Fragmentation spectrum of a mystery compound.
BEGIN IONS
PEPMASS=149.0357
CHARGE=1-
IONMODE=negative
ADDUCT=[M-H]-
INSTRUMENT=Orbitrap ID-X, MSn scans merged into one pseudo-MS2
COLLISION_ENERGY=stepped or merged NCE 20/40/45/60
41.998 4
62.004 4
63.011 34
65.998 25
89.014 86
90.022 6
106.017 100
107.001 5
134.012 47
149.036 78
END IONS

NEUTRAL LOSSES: CH3 (a methyl radical) to 134.012
FORMULA: C7H6N2O2
SMILES: COc1cc[nH]c(=O)c1C#N
NAME: 3-Pyridinecarbonitrile, 1,2-dihydro-4-methoxy-2-oxo-
MAIN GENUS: Ricinus
